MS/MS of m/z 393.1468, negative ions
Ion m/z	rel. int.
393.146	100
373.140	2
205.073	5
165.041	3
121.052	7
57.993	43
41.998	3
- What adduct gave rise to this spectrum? [M-H]-
- Formulas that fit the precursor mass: C16H28Cl2N4O3 (+0.6 ppm), C15H22N8O3S (+1.3 ppm), C20H19FN6O2 (-3.2 ppm), C17H28F2N2O2S2 (-4.9 ppm); 67 CHNOPSFCl formulas within 5 ppm
- Which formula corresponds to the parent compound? C20H19FN6O2
- Write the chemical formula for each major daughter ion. 205.073 C9H9N4O2-; 121.052 C5H5N4-; 57.993 CNO2-
- Best-matching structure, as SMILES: C1(NCc2ccc3cc(F)ccc3n2)C2CN(c3ncc(C(=O)NO)cn3)CC21
- Identified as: Nanatinostat
- MS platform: Orbitrap ID-X, MSn scans merged into one pseudo-MS2
- Energy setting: stepped or merged NCE 20/40/45/60
